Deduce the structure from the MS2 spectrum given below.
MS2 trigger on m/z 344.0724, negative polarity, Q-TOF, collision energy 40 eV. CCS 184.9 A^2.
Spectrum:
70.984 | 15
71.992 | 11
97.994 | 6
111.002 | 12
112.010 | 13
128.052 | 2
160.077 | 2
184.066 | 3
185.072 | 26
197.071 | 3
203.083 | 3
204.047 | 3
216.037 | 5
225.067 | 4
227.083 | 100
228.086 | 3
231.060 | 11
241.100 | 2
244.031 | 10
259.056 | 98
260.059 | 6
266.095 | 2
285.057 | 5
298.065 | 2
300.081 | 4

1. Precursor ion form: [M-H]-
2. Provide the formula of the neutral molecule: C16H15N3O4S
3. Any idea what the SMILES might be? CN1C(=O)CCc2cc(C(=O)NCc3nc(C(=O)O)cs3)ccc21
4. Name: 2-{[(1-methyl-2-oxo-1,2,3,4-tetrahydroquinolin-6-yl)formamido]methyl}-1,3-thiazole-4-carboxylic acid
